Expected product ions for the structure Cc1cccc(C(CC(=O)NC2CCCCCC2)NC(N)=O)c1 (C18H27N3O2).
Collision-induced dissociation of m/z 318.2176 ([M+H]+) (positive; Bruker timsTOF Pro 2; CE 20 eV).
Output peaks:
intense (> 30 %):
97.1020 [C7H13+] 119.0864 [C9H11+]
moderate (5–30 %):
112.1132 [C7H14N+] 163.0858 [C9H11N2O+] 258.1854 [C17H24NO+] 275.2117 [C17H27N2O+] 301.1919 [C18H25N2O2+]
faint (≤ 5 %):
140.1062 [C8H14NO+] 205.0997 318.2198 [C18H28N3O2+]
